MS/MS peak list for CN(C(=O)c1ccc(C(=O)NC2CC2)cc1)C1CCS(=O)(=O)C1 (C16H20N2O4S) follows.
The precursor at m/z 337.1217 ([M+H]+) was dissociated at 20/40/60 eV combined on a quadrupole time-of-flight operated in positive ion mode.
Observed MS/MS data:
- 280.064, Intensität 100 C13H14NO4S+
- 188.071, Intensität 30 C11H10NO2+
- 123.092, Intensität 13
- 160.077, Intensität 12 C10H10NO+
- 104.026, Intensität 10 C7H4O+
- 81.045, Intensität 10
- 119.050, Intensität 6 C8H7O+
- 162.056, Intensität 4 C9H8NO2+
CCS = 179.9
